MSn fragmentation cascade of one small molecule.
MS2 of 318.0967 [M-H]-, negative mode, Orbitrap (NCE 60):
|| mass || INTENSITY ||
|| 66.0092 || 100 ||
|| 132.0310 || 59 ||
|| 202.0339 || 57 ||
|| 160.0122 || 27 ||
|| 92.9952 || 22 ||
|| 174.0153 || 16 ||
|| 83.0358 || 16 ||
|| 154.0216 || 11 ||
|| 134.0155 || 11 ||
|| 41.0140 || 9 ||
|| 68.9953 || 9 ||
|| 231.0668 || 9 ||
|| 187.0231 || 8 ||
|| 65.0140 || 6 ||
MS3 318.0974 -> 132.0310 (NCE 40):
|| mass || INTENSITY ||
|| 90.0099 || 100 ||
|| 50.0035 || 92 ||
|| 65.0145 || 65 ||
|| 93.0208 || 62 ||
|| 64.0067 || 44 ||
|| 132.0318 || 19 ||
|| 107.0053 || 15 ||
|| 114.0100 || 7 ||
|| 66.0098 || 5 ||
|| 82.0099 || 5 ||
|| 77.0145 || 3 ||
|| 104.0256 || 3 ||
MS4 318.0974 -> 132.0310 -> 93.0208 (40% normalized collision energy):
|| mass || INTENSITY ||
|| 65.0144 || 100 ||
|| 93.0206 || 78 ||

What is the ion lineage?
C15H11F3N5- -(C10H9F3)-> C5H2N5- -(C2HN)-> C3HN4-
Question: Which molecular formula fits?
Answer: C15H12F3N5
Question: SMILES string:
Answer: FC(F)(F)c1cc(NCC2Cc3ccccc32)n2ncnc2n1
Question: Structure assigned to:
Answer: N-({bicyclo[4.2.0]octa-1,3,5-trien-7-yl}methyl)-5-(trifluoromethyl)-[1,2,4]triazolo[1,5-a]pyrimidin-7-amine
